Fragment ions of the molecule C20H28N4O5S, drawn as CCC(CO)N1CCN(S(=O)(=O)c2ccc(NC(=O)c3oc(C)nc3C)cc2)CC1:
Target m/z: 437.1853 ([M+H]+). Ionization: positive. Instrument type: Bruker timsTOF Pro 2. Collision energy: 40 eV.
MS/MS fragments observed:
127.1235:100[C7H15N2+] 215.0822:18[C12H11N2O2+] 279.0440:11 85.0767:8[C4H9N2+] 217.0978:7[C12H13N2O2+] 124.0398:6[C6H6NO2+] 437.1864:5[C20H29N4O5S+] 157.1341:5[C8H17N2O+] 365.1284:4[C16H21N4O4S+] 98.0970:3[C6H12N+] 231.0770:3 377.1288:2[C17H21N4O4S+] 86.0841:2[C4H10N2+]
